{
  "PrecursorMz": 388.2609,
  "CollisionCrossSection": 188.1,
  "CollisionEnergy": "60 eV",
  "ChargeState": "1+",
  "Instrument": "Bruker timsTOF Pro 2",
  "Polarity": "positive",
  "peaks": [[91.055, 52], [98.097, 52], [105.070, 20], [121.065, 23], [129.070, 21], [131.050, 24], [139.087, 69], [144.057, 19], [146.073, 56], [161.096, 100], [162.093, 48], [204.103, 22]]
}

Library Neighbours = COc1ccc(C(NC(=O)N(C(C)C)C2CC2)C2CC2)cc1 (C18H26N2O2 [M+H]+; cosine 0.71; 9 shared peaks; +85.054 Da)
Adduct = [M+H]+
Formula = C22H33N3O3
Fragments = 161.096 C11H13O+; 146.073 C8H8N3+; 139.087 C7H11N2O+
Smiles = COc1cccc2c1CCN(C(=O)NC1CCN(CC3CCOC3)CC1)CC2
